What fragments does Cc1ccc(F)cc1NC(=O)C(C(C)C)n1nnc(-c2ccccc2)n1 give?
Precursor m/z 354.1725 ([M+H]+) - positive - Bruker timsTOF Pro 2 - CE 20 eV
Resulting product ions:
104.050/45 147.067/403[C7H7N4+] 152.051/495[C8H7FNO+] 166.103/126[C10H13FN+] 208.114/1000[C12H15FNO+] 354.173/167[C19H21FN5O+]
